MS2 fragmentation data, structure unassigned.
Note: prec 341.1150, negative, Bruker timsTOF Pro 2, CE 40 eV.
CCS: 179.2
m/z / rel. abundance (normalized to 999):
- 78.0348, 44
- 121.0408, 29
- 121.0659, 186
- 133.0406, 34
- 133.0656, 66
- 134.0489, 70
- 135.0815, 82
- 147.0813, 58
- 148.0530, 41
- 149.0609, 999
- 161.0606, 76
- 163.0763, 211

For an [M-H]- ion, the uncharged species has mass 341.1150 + 1.0073 = 342.1223 Da.
76 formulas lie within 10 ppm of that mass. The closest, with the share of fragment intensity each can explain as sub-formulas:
C11H18N8O3S +0.1 ppm, 100%
C15H19FN2O6 -1.3 ppm, 100%
C18H18N2O5 +2.1 ppm, 100%
C13H19ClN6O3 +4.6 ppm, 100%
C12H19N6O4P +5.1 ppm, 100%
Tie-break: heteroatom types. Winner C18H18N2O5 (+2.1 ppm, RDBE 11); runner-up C11H18N8O3S needs more element kinds.
Proposed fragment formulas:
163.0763 C10H11O2-, loss of C8H6N2O3
161.0606 C10H9O2-, loss of C8H8N2O3
149.0609 C9H9O2-, loss of C9H8N2O3
147.0813 C10H11O-, loss of C8H6N2O4
135.0815 C9H11O-, loss of C9H6N2O4
134.0489 C7H6N2O-, loss of C11H11O4
133.0656 C9H9O-, loss of C9H8N2O4
121.0659 C8H9O-, loss of C10H8N2O4
78.0348 C5H4N-, loss of C13H13NO5
Structural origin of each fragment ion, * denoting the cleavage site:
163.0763 *C(C)(C)c1ccc2c(c1)OCO2
161.0606 *C(C)(C)c1ccc2c(c1)OCO2
134.0489 *CNC(=O)c1cccc(*)n1
78.0348 *c1cccc(*)n1
The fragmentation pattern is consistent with CC(C)(CNC(=O)c1cccc(C(=O)O)n1)c1ccc2c(c1)OCO2, formula C18H18N2O5.
